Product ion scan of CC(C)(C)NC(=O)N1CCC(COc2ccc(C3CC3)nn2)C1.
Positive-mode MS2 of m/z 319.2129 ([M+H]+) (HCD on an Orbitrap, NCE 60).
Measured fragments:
strong (>30%): 84.0804 [C5H10N+] 127.0862 [C6H11N2O+]
medium (5-30%): 55.0540 [C4H7+] 56.0492 [C3H6N+] 67.0539 [C5H7+] 73.0393 [C2H5N2O+] 110.0597 [C6H8NO+]
weak (<5%): 42.0337 [C2H4N+] 57.0696 [C4H9+] 137.0707 [C7H9N2O+]
